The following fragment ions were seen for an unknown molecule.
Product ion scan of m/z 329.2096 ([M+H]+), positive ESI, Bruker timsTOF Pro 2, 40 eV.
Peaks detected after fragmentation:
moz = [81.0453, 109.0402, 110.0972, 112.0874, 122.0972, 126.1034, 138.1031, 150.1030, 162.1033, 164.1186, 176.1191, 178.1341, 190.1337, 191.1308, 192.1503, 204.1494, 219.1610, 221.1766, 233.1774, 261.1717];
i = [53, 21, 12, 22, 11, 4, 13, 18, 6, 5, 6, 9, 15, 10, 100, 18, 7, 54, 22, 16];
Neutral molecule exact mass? 328.2012
What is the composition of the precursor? C17H25N6O+
Formula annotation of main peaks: 233.1774 C13H21N4+, 221.1766 C12H21N4+, 204.1494 C12H18N3+, 192.1503 C11H18N3+, 150.1030 C8H12N3+, 112.0874 C5H10N3+, 109.0402 C5H5N2O+, 81.0453 C4H5N2+
What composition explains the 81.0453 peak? C4H5N2+
Q: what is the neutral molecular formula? C17H24N6O
Suggested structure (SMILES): CC(C)c1n[nH]c(C2CN(C(=O)Cn3cccn3)CC2C2CC2)n1
